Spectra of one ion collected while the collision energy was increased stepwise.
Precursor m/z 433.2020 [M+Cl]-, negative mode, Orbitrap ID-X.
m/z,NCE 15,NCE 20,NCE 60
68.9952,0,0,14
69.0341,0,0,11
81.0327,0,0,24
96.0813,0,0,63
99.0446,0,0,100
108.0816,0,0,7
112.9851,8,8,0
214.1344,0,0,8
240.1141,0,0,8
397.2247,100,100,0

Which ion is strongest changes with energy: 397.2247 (C22H29N4O3-) at the low end, 99.0446 (C5H7O2-) at the high end.
formula: C22H30N4O3
smiles: CC(C)c1ccc(Cn2nccc2NC(=O)N2CCOC3(CCCOC3)C2)cc1
